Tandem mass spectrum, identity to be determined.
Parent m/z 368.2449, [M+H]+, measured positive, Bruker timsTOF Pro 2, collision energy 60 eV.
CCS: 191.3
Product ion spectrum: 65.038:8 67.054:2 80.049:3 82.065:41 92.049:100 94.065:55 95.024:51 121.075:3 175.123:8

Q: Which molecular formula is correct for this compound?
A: C21H29N5O
Q: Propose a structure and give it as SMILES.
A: O=C(NC1CCN(Cc2cccnc2)CC1)c1ccn(C2CCCCC2)n1
Q: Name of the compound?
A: 1-cyclohexyl-N-{1-[(pyridin-3-yl)methyl]piperidin-4-yl}-1H-pyrazole-3-carboxamide
